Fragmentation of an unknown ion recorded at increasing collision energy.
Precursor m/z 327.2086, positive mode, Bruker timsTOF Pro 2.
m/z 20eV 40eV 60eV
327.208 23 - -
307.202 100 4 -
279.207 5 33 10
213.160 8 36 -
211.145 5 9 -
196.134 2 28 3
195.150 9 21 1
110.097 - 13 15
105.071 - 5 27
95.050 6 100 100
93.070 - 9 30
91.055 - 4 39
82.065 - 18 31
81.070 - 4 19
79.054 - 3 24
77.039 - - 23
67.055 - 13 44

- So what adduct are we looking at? [M+H]+
- Which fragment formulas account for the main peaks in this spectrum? 307.202 C17H27N2O3+; 213.160 C11H21N2O2+; 196.134 C11H18NO2+; 195.150 C11H19N2O+; 110.097 C7H12N+; 93.070 C7H9+; 91.055 C7H7+; 82.065 C5H8N+
- Candidate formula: C17H27FN2O3
- Candidate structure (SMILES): NC(=O)C1CCOC1CC1CCN(C(=O)C2(F)CCCC2)CC1
